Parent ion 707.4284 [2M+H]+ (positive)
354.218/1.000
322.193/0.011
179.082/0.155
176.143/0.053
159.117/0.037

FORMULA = C21H27N3O2
PRECURSOR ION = C42H55N6O4+
FRAGMENTS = 354.218 C21H28N3O2+, 179.082 C9H11N2O2+, 176.143 C12H18N+, 159.117 C12H15+
GROUPS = methoxy, urea, benzene ring, pyridine, pyrrolidine
SMILES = COc1cnccc1C(C)NC(=O)N1CCCC1c1c(C)cccc1C
INSTRUMENT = Bruker timsTOF Pro 2
COLLISION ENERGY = 20/40/60 eV combined
CCS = 269.1
